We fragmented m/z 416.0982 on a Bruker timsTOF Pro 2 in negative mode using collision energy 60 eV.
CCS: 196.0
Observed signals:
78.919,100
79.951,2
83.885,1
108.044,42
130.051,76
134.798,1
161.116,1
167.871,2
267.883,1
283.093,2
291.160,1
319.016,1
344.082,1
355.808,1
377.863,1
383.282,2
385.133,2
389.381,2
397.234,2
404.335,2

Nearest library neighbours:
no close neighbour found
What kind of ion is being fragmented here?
[M-H]-
Mass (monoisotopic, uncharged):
417.1052
What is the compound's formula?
C20H24BrN3O2
Fragmentation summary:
78.919 Br-
Diagnostic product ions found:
78.919 = bromide
Substructure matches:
methoxy; secondary amine; benzene ring; imidazole; aryl bromide
Deduced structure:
COc1cc(Br)c(CNC(c2nc3ccccc3[nH]2)C(C)C)cc1OC
